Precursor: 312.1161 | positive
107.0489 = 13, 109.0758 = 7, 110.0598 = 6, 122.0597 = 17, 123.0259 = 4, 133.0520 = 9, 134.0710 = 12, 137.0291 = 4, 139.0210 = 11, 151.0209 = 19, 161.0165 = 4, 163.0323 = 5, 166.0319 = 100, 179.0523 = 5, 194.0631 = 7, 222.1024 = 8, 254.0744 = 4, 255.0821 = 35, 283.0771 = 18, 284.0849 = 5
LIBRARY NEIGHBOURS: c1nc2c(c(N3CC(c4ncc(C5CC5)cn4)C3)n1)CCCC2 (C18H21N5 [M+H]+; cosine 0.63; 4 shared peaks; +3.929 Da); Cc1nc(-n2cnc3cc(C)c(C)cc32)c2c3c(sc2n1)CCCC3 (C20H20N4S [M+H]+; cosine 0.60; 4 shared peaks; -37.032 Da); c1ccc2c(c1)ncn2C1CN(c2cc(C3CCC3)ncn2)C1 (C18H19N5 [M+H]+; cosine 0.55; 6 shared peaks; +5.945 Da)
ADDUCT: [M+H]+
FORMULA: C17H17N3OS
FRAGMENTS: 283.0771 C15H13N3OS+; 109.0758 C6H9N2+; 107.0489 C7H7O+
SMILES: CCOc1ccc(-c2csc(Nc3cc(C)ccn3)n2)cc1
INSTRUMENT: Orbitrap ID-X
COLLISION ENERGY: 60% (normalized)
